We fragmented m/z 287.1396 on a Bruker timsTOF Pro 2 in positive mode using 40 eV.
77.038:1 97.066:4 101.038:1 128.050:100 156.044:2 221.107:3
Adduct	[M+H]+
Candidate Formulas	C16H18N2O3 (+2.0 ppm), C10H20F2N2O5 (-6.0 ppm), C9H15FN8O2 (+7.4 ppm); 31 CHNOPSFCl formulas within 10 ppm
Formula	C16H18N2O3
Precursor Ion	C16H19N2O3+
Fragments	128.050 C9H6N+, 97.066 C6H9O+
Smiles	O=C(NCC1(O)CCOCC1)c1nccc2ccccc12
Name	N-[(4-hydroxyoxan-4-yl)methyl]isoquinoline-1-carboxamide
